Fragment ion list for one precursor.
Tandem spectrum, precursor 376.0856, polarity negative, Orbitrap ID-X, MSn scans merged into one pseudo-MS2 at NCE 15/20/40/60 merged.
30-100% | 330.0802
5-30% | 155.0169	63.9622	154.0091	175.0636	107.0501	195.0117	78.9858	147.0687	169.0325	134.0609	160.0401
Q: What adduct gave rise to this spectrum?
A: [M+HCOO]-
Q: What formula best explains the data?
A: C17H17NO4S
Q: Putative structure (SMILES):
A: CC(=O)Nc1ccc(C(=O)CS(=O)(=O)c2ccc(C)cc2)cc1
Q: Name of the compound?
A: N-(4-{2-[(4-methylphenyl)sulfonyl]acetyl}phenyl)acetamide
